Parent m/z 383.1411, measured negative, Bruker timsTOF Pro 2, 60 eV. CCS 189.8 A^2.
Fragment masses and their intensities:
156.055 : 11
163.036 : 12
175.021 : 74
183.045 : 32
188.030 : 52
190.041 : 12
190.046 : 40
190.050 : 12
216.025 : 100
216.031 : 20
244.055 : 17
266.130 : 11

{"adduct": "[M-H]-", "neutral_mass": "384.1481", "formula": "C17H20N8OS", "rdbe": "12", "name": "5-[1-(1-{6-methylthieno[2,3-d]pyrimidin-4-yl}pyrrolidine-2-carbonyl)pyrrolidin-3-yl]-2H-1,2,3,4-tetrazole", "smiles": "Cc1cc2c(N3CCCC3C(=O)N3CCC(c4nn[nH]n4)C3)ncnc2s1"}
